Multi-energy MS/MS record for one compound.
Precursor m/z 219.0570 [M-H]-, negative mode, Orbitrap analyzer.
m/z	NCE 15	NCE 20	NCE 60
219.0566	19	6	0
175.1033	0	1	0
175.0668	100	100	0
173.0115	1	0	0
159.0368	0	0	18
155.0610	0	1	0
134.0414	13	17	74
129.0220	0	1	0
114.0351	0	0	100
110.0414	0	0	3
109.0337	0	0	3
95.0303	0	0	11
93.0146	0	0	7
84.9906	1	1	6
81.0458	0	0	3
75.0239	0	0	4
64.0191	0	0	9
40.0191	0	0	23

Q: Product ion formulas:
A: 175.0668 C10H8FN2-, 159.0368 C9H4FN2-, 95.0303 C6H4F-
Q: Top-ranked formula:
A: C11H9FN2O2
Q: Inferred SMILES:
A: Cc1nn(-c2cccc(F)c2)cc1C(=O)O
